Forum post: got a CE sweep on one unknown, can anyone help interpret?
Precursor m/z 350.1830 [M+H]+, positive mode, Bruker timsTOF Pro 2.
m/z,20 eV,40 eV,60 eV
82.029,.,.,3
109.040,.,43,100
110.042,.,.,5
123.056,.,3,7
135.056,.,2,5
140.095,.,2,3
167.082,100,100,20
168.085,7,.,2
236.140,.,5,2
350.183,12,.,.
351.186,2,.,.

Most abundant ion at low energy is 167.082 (C8H11N2O2+); at high energy it is 109.040 (C5H5N2O+).
fragments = 167.082 C8H11N2O2+, 109.040 C5H5N2O+
formula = C16H23N5O4
smiles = COCCn1cc(C(=O)NC2COCC2Oc2cnn(C)c2)c(C)n1
name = 1-(2-methoxyethyl)-3-methyl-N-[(3S,4S)-4-[(1-methyl-1H-pyrazol-4-yl)oxy]oxolan-3-yl]-1H-pyrazole-4-carboxamide
